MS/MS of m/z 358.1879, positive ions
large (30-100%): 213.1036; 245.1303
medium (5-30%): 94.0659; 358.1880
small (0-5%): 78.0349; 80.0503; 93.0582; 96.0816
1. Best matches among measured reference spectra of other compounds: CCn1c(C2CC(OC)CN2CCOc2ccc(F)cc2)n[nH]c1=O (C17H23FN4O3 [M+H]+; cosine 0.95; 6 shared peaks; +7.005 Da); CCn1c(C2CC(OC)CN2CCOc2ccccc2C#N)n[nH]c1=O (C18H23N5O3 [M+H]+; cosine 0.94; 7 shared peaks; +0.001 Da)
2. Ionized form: [M+H]+
3. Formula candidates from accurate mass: C10H25ClFN9O2 (+0.7 ppm), C18H23N5O3 (+1.5 ppm), C10H28ClN9OS (-5.5 ppm), C15H33ClNO4P (-8.3 ppm); 46 CHNOPSFCl formulas within 10 ppm
4. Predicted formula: C18H23N5O3
5. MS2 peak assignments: 245.1303 C14H17N2O2+; 213.1036 C13H13N2O+; 94.0659 C6H8N+
6. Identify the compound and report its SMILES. CCn1c(C2CC(OC)CN2CCOc2ccc(C#N)cc2)n[nH]c1=O
7. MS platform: Bruker timsTOF Pro 2
8. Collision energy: stepped 20/40/60 eV
9. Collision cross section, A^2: 191.5
